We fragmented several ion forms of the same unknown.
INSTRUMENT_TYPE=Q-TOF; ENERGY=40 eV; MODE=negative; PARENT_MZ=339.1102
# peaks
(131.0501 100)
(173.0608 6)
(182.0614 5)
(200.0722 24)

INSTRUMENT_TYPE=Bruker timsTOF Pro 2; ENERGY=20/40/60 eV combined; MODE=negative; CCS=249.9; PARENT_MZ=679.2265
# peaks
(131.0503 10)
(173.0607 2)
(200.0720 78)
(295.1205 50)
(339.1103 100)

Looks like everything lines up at 340.1175 from 339.1102 as [M-H]-, 340.1169 from 679.2265 as [2M-H]- neutral.
1. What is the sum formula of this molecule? C17H16N4O4
2. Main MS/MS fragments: from the [2M-H]- precursor, 339.1103 C17H15N4O4-, 295.1205 C16H15N4O2-, 200.0720 C12H10NO2-, 131.0503 C9H7O-
3. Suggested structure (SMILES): Cc1cccc2c(C(=O)N3Cc4nnc(C)n4CC3C(=O)O)coc12
4. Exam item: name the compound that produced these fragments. 3-methyl-7-(7-methyl-1-benzofuran-3-carbonyl)-5H,6H,7H,8H-[1,2,4]triazolo[4,3-a]pyrazine-6-carboxylic acid
